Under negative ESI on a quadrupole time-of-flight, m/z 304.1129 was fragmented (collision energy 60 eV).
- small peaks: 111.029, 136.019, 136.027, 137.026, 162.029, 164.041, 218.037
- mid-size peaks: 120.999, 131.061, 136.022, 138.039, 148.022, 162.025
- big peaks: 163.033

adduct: [M-H]-
formula: C15H19N3O2S
groups: amide, benzene ring, thiazole
smiles: CC(=O)NC(C(=O)Nc1nc2c(C)cccc2s1)C(C)C
